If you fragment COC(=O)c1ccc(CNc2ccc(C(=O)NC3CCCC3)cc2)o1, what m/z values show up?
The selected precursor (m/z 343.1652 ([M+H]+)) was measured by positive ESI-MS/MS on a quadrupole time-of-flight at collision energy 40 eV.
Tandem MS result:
Mass | Height
139.039 | 1.00
258.077 | 0.32
111.044 | 0.13
106.066 | 0.07
124.040 | 0.06
172.076 | 0.04
243.077 | 0.04
120.045 | 0.03
